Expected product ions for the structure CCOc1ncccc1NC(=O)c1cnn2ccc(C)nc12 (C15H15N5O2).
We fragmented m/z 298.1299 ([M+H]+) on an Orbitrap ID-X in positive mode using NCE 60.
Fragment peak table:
(53.039;2);(78.034;6) C5H4N+;(105.045;26) C6H5N2+;(122.071;5);(123.055;4) C6H7N2O+;(132.055;13) C7H6N3+;(150.066;12);(159.066;5) C8H7N4+;(160.050;100) C8H6N3O+;(178.061;91);(197.082;6);(252.088;3) C13H10N5O+
